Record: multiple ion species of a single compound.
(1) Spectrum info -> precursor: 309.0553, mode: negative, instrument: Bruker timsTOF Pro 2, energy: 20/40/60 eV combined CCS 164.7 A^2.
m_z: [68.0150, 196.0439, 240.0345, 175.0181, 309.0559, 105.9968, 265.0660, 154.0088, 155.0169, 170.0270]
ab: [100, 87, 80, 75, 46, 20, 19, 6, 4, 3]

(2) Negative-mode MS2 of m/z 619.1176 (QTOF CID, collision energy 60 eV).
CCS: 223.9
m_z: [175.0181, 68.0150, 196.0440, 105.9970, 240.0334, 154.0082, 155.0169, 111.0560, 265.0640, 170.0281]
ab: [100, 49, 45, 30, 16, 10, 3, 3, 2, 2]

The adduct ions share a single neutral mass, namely 310.0626 from 309.0553 as [M-H]-, 310.0624 from 619.1176 as [2M-H]-.
- Elemental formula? C13H14N2O5S
- Annotate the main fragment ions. from the [2M-H]- precursor, 240.0334 C10H10NO4S-, 196.0440 C9H10NO2S-, 175.0181 C5H7N2O3S-, 105.9970 C2H4NO2S-, 68.0150 C3H2NO-
- SMILES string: Cc1ccc(S(=O)(=O)NC(C)c2ccon2)cc1C(=O)O
